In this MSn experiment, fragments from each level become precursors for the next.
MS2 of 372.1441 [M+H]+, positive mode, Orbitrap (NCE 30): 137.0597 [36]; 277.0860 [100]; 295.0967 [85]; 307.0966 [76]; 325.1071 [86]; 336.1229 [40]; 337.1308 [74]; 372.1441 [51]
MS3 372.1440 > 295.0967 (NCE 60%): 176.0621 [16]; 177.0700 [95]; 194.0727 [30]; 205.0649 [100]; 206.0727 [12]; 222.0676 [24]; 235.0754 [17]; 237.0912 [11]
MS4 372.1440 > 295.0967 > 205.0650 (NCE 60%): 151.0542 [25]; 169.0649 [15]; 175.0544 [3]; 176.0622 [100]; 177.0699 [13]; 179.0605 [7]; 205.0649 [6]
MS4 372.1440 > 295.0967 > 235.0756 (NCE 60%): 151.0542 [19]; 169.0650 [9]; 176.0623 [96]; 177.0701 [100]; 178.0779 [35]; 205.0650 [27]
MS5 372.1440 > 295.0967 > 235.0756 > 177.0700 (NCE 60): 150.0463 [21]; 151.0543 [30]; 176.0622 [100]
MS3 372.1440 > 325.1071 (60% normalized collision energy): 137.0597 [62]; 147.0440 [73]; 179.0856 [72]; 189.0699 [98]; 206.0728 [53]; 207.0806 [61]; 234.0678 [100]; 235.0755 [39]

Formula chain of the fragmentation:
C20H22NO6+ -(C2H7NO2)-> C18H15O4+ -(C3H6O3)-> C15H9O+
C20H22NO6+ -(C2H7NO2)-> C18H15O4+ -(C2H4O2)-> C16H11O2+ -(C2H2O2)-> C14H9+
C20H22NO6+ -(CH5NO)-> C19H17O5+
1. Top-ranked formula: C20H21NO6
2. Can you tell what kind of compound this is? Organoheterocyclic compounds > Tetrahydroisoquinolines
3. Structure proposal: c12cc(O)c(OC)cc1CC[N+](C)([O-])C21Cc2ccc3c(c2C1O)OCO3
4. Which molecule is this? Fumaritine N-oxide
5. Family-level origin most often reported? Papaveraceae
